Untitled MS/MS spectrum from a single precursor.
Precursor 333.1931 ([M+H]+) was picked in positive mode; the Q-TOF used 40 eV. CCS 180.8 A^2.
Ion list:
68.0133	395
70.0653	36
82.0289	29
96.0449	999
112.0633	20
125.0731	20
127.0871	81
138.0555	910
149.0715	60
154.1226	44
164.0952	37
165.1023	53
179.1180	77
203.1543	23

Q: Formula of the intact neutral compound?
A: C17H24N4O3
Q: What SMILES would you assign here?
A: CCc1noc(C)c1C(=O)N1CCCC1c1c(C)nn(C)c1OC
Q: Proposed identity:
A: 3-ethyl-4-[2-(5-methoxy-1,3-dimethyl-1H-pyrazol-4-yl)pyrrolidine-1-carbonyl]-5-methyl-1,2-oxazole
